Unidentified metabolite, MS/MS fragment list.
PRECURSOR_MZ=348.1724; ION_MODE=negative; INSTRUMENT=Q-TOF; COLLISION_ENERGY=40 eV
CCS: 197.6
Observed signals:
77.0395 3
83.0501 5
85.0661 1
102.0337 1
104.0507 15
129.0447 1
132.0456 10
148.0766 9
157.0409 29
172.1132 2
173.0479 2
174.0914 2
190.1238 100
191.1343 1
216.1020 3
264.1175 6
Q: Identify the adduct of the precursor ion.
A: [M-H]-
Q: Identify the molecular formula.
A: C21H23N3O2
Q: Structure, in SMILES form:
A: CC(C)CC(=O)NC(C(=O)Nc1ccc(CC#N)cc1)c1ccccc1
Q: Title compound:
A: N-({[4-(cyanomethyl)phenyl]carbamoyl}(phenyl)methyl)-3-methylbutanamide
